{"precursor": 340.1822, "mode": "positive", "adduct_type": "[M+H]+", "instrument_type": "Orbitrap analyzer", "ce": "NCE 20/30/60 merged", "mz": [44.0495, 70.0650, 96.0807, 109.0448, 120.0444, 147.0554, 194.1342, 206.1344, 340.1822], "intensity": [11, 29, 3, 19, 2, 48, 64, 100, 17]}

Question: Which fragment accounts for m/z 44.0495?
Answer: C2H6N+
Question: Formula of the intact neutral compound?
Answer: C20H22FN3O
Question: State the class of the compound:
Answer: Piperidines / Benzylpiperidines
Question: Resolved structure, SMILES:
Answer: Oc1ccc2nc(CN3CCC(Cc4ccccc4F)CC3)[nH]c2c1
